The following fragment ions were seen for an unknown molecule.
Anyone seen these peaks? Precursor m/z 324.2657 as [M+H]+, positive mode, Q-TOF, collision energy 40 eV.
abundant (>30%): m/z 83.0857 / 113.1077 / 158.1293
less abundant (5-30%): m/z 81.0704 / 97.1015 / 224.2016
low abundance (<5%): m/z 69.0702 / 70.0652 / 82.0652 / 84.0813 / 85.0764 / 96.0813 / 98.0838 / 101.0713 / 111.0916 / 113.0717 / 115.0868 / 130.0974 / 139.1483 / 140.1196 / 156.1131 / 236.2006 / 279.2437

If [M+H]+ is correct, the neutral compound is 324.2657 - 1.0073 = 323.2584 Da.
Within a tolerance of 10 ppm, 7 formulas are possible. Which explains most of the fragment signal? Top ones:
C11H33N9S +1.4 ppm, 52%
C18H33N3O2 +3.5 ppm, 97%
C13H31F2N7 -7.7 ppm, 53%
C11H30FN9O +8.3 ppm, 90%
We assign C18H33N3O2, which fits the MS/MS peaks best (+3.5 ppm; RDBE = 4).
How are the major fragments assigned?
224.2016 C14H26NO+, loss of C4H8N2O
158.1293 C7H16N3O+, loss of C11H18O
113.1077 C6H13N2+, loss of C12H21NO2
101.0713 C4H9N2O+, loss of C14H25NO
97.1015 C7H13+, loss of C11H21N3O2
83.0857 C6H11+, loss of C12H23N3O2
81.0704 C6H9+, loss of C12H25N3O2
Solution: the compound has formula C18H33N3O2 and SMILES CC(C)(C)C1CCC(C(=O)N2CCCN(CC(N)=O)CC2)CC1.
